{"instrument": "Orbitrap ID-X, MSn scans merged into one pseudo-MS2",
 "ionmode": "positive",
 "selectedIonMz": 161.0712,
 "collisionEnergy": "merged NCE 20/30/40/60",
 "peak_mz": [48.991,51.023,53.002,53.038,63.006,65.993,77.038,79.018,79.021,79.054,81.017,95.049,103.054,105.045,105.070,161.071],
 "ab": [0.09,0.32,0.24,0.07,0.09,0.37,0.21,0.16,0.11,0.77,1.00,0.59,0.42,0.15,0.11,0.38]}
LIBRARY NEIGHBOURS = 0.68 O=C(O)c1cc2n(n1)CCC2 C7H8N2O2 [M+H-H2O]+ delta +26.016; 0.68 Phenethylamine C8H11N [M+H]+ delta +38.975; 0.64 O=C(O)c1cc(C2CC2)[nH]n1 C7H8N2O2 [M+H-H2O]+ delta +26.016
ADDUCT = [M+H-H2O]+
NEUTRAL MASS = 178.0742
CANDIDATE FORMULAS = C9H10N2O2 (+1.5 ppm), C6H11FN2O3 (-5.0 ppm)
FORMULA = C9H10N2O2
SMILES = n1c(C(=O)O)cc2n1CC1(CC1)C2
